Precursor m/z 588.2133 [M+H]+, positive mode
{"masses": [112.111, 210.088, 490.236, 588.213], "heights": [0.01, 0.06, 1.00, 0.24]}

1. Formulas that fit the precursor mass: C26H31FN7O6P (+0.5 ppm), C25H30FN9O5S (-2.5 ppm), C18H35F5N7O5PS (-3.1 ppm); 297 CHNOPSFCl formulas within 5 ppm
2. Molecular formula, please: C26H31FN7O6P
3. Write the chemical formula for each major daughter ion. 490.236 C26H29FN7O2+
4. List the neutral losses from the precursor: H3O4P (phosphoric acid) to 490.236
5. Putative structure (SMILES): CCN(CCCOc1ccc2c(Nc3cc(CC(=O)Nc4cccc(F)c4)[nH]n3)ncnc2c1)CCOP(=O)(O)O
6. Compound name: Barasertib
7. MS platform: Orbitrap ID-X
8. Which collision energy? 20% (normalized)
